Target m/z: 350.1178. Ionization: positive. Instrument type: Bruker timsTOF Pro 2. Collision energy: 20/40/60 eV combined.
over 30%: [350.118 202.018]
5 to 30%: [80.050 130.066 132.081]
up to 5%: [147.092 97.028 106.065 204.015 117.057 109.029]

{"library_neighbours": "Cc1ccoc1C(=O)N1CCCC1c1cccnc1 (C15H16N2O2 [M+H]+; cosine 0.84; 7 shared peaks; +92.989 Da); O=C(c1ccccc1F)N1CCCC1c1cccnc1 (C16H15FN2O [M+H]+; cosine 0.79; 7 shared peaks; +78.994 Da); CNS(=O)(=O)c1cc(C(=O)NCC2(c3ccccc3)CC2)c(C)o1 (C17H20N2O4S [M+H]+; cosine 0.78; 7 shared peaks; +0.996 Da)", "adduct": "[M+H]+", "formula": "C16H19N3O4S", "fragments": "202.018 C7H8NO4S+; 147.092 C9H11N2+; 132.081 C9H10N+; 130.066 C9H8N+; 80.050 C5H6N+", "smiles": "C1(c2ccncc2)CCCN1C(=O)c1cc(S(=O)(=O)NC)oc1C"}
